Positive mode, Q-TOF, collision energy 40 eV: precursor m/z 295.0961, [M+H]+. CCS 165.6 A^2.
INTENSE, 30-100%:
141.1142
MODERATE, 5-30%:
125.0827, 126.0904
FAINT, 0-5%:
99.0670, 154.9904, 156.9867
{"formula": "C13H15ClN4O2", "smiles": "CC(C)c1nc(NC(=O)c2c(O)cccc2Cl)n(C)n1"}
